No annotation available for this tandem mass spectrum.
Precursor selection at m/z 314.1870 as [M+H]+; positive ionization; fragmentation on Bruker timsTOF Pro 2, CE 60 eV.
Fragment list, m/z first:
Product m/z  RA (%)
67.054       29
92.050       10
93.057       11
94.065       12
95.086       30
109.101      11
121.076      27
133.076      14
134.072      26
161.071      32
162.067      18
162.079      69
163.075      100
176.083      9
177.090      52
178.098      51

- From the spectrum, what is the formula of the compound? C18H23N3O2
- Inferred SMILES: Cn1c(=O)n(C)c2ccc(NC(=O)CC3CC4CCC3C4)cc21
